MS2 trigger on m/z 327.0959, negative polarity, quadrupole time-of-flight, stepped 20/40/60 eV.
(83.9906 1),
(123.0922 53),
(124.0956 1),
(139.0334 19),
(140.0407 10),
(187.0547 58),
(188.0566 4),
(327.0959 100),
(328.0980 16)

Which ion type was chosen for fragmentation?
[M-H]-
Which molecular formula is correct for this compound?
C13H20N4O2S2
What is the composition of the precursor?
C13H19N4O2S2-
Connectivity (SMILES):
C(C)(C)Cn1cnc(S(=O)(=O)Nc2nc(CC)c(C)s2)c1
